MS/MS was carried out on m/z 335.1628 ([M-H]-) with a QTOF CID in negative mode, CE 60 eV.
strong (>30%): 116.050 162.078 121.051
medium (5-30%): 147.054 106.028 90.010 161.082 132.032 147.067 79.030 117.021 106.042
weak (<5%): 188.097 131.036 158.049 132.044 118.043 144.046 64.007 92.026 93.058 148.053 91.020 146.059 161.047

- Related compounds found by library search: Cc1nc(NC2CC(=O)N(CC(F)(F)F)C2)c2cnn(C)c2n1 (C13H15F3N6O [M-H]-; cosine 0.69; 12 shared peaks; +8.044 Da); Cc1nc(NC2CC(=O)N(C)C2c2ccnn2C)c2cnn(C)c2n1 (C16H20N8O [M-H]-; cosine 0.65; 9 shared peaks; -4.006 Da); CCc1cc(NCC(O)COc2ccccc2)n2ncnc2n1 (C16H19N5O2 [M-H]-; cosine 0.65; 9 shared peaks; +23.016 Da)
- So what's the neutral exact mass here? 336.1699
- Possible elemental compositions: C18H20N6O (+0.6 ppm), C12H25ClF4N4 (-0.9 ppm), C8H23F3N8OS (+9.9 ppm); 41 CHNOPSFCl formulas within 10 ppm
- Anyone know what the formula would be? C18H20N6O
- Structure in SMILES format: N1(C(=O)C(C)Nc2nc(C)nc3c2cnn3C)Cc2ccccc2C1
